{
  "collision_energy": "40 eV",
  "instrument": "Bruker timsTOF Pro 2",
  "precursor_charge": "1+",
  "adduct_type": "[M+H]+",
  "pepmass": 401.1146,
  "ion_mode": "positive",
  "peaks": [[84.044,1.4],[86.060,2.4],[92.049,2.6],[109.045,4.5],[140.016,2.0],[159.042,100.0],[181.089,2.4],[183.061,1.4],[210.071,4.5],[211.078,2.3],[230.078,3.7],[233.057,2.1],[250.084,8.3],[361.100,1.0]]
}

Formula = C18H19F3N2O3S
Name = 3-(morpholine-4-sulfonyl)-N-{[2-(trifluoromethyl)phenyl]methyl}aniline
Smiles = O=S(=O)(c1cccc(NCc2ccccc2C(F)(F)F)c1)N1CCOCC1
